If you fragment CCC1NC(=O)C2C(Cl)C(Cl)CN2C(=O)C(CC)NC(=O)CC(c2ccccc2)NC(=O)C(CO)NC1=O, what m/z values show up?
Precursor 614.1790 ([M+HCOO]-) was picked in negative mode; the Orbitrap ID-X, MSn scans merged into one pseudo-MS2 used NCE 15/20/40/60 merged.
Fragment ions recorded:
5 to 30% at m/z 41.9984 [CNO-],73.0405,85.0406,123.0562,133.0770,141.0668,166.0619,251.1138,263.1138.
over 30% at m/z 66.0347,102.0559,109.0406,148.0277,149.0718,158.0933,177.0666,184.0723,281.1242,496.2182 [C25H30N5O6-],532.1950 [C25H31ClN5O6-].
